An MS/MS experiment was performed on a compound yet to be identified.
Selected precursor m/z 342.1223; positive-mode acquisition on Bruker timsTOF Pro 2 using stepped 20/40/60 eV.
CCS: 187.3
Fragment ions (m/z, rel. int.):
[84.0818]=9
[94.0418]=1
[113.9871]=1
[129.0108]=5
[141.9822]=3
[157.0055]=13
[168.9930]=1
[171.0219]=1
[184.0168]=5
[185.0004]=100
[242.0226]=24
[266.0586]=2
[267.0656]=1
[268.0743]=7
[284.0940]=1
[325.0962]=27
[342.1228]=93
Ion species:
[M+H]+
Top-ranked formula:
C15H20ClN3O4
Substructures:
amide, methoxy, primary amine, benzene ring, pyrrolidine, aryl chloride
Connectivity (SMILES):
Clc1cc(C(=O)N2CCCC2CN)cc(OC)c1OCC(N)=O
